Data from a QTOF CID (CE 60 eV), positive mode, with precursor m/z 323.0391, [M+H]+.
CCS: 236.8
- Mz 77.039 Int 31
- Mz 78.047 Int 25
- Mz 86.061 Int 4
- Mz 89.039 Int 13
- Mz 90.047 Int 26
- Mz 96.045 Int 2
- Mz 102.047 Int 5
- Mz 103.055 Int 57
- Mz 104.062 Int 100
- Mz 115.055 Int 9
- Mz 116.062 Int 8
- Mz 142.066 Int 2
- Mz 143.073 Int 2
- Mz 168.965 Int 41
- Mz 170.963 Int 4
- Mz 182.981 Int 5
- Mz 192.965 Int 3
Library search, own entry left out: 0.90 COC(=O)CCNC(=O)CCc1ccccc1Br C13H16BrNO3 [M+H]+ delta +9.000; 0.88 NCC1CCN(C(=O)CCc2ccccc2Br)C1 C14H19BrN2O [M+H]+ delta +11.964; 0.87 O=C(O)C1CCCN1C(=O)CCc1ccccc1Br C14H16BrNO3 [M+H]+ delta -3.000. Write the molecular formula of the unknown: C14H15BrN2O2. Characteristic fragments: 77.039 = phenyl. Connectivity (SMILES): C(C)c1oncc1NC(=O)CCc1ccccc1Br. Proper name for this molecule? 3-(2-bromophenyl)-N-(5-ethyl-1,2-oxazol-4-yl)propanamide.
